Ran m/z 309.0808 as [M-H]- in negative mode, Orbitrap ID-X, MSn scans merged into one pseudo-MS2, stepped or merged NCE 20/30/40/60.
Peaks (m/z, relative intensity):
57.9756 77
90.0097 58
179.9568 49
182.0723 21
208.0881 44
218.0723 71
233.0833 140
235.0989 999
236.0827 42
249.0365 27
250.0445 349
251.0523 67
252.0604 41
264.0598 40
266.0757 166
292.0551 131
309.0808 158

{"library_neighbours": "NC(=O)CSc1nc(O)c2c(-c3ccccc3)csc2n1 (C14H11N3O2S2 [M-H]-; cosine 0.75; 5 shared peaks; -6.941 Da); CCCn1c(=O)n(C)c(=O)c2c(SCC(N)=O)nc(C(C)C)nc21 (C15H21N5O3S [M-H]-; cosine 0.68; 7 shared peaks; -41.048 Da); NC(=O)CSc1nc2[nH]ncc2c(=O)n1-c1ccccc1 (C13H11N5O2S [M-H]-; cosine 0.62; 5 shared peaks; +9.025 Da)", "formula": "C16H14N4OS", "fragments": "292.0551 C16H10N3OS-; 266.0757 C15H12N3S-; 250.0445 C14H8N3S-", "smiles": "N#Cc1c(SCC(N)=O)nc2c(c1-c1cccnc1)CCC2"}
